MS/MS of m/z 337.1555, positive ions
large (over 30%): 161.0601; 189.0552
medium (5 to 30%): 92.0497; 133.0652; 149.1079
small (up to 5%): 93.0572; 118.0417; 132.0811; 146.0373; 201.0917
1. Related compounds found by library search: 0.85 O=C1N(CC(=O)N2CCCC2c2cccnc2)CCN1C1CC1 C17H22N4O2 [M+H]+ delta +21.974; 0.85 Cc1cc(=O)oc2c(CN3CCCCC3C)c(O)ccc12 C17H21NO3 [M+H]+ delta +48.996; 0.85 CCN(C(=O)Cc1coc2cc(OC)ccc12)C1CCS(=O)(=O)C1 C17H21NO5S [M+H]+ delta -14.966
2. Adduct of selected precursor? [M+H]+
3. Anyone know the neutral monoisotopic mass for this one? 336.1474
4. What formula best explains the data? C20H20N2O3
5. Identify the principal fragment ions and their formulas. 189.0552 C11H9O3+; 161.0601 C10H9O2+; 133.0652 C9H9O+
6. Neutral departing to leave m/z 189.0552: C9H12N2
7. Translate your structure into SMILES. COc1ccc2c(CC(=O)N(Cc3cccnc3)C3CC3)coc2c1
8. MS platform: Bruker timsTOF Pro 2
9. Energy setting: 40 eV
10. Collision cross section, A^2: 175.3
